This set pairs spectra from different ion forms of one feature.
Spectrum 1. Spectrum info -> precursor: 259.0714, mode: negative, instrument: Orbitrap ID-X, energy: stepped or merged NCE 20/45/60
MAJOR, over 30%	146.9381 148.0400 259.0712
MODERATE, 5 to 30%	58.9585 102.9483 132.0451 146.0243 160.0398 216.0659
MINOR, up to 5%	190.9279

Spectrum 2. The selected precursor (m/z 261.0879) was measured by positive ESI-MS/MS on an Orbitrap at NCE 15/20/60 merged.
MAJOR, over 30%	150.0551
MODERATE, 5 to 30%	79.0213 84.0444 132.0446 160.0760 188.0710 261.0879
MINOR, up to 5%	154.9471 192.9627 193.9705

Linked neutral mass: 260.0787 from 259.0714 as [M-H]-; 260.0806 from 261.0879 as [M+H]+
formula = C13H12N2O4
fragments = from the [M-H]- precursor, 216.0659 C12H10NO3-; 160.0398 C9H6NO2-; 148.0400 C8H6NO2-; 146.0243 C8H4NO2-; 132.0451 C8H6NO-
smiles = c12ccc(O)cc1CN(C1CCC(=O)NC1=O)C2=O
